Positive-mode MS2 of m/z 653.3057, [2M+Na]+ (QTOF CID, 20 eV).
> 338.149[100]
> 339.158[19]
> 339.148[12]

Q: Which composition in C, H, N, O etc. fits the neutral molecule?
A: C17H21N3O3
